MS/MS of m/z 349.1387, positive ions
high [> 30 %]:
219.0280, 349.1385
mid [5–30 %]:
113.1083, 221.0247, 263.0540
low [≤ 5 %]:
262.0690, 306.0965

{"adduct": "[M+H]+", "neutral_mass": "348.1308", "formula": "C18H21FN2O2S", "fragments": "219.0280 C12H8FOS+, 113.1083 C6H13N2+", "smiles": "Cc1cc(C(=O)N2CCN(CCO)CC2)sc1-c1ccc(F)cc1", "instrument": "Bruker timsTOF Pro 2", "collision_energy": "20 eV", "ccs": "193.6"}
